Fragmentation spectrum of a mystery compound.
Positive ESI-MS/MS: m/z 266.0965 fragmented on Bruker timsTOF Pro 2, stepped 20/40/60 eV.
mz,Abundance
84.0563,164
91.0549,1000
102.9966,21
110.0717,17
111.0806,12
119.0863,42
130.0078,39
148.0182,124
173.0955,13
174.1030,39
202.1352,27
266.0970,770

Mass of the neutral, [M+H]+ basis: 266.0965 - 1.0073 = 265.0892 Da
Accurate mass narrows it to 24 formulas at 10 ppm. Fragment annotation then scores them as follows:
C9H16FN3O3S -1.6 ppm, 100%
C7H10F3N7O -2.5 ppm, 97%
C12H15N3O2S +2.7 ppm, 100%
C10H20NO3PS -3.5 ppm, 97%
C9H13F2N3O4 +6.8 ppm, 97%
Fragment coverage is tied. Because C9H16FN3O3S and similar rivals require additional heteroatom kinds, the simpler C12H15N3O2S is chosen (+2.7 ppm; RDBE 7).
Can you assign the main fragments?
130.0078 C3H4N3OS+, loss of C9H12O
119.0863 C9H11+, loss of C3H5N3O2S
91.0549 C7H7+, loss of C5H9N3O2S; benzyl/tropylium
84.0563 C3H6N3+, loss of C9H10O2S
Hence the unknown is Cn1cnnc1S(=O)(=O)CCCc1ccccc1, corresponding to C12H15N3O2S.
